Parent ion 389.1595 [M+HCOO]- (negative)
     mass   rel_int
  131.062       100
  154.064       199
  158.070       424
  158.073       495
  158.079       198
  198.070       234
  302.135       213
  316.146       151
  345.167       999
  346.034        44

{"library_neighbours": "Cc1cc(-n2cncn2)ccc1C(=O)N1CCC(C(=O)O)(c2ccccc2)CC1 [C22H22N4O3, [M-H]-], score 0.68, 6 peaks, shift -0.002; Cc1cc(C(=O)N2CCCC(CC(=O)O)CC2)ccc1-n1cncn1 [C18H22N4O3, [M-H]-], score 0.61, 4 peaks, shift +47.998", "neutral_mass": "344.1597", "formula": "C16H20N6O3", "fragments": "345.167 C16H21N6O3-, 158.073 C9H8N3-, 154.064 C6H8N3O2-, 131.062 C8H7N2-", "neutral_losses": "CO2 (carbon dioxide) to 345.167", "smiles": "C#CCCC1(CCC(=O)N2CCCC(n3cc(C(=O)O)nn3)C2)N=N1", "instrument": "Bruker timsTOF Pro 2", "collision_energy": "stepped 20/40/60 eV", "ccs": "204.0"}
